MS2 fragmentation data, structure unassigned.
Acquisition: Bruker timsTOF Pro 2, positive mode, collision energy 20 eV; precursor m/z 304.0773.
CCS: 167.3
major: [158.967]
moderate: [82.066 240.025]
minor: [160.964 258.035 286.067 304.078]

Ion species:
[M+H]+
From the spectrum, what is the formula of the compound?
C13H18ClNO3S
Moieties:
amide, alcohol, thiophene, aryl chloride
What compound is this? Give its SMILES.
C(NC(=O)c1scc(C)c1Cl)C1(O)CC(OCC)C1
